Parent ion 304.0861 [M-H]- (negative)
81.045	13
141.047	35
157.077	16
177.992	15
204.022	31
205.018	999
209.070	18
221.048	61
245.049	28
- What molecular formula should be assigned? C15H16ClN3O2
- What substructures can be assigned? amide; benzene ring; pyrimidine; aryl chloride
- Best-matching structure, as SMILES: Cc1cc(NC(=O)c2ccc(C(C)C)c(Cl)c2)nc(=O)[nH]1
- Instrument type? Bruker timsTOF Pro 2
- CE: 60 eV
- Collision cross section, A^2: 177.5
